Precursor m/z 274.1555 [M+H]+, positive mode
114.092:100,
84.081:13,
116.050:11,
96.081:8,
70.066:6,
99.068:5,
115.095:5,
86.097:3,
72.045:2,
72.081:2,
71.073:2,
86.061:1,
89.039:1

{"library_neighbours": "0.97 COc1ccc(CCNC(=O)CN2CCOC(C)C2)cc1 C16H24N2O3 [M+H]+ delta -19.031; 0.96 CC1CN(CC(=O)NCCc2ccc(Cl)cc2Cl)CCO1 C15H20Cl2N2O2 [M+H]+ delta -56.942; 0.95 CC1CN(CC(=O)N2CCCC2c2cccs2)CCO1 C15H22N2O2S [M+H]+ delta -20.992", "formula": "C15H19N3O2", "rdbe": "8", "smiles": "c1ccc(CNC(=O)CN2CCOC(C)C2)cc1C#N", "instrument": "Bruker timsTOF Pro 2", "collision_energy": "40 eV", "ccs": "172.4"}
